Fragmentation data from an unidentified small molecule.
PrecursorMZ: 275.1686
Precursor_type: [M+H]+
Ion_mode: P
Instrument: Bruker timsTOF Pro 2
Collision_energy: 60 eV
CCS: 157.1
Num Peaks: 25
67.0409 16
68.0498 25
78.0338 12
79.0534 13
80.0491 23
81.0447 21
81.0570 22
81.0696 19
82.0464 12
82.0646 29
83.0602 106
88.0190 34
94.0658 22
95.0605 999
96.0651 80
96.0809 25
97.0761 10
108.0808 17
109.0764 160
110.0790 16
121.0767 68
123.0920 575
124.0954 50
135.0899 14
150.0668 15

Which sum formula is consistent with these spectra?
C12H20F2N4O
Substructure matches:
urea; pyrazole
Assigned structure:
CC(C)C(CNC(=O)NCC(F)F)c1ccnn1C
Molecule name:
3-(2,2-difluoroethyl)-1-[3-methyl-2-(1-methyl-1H-pyrazol-5-yl)butyl]urea
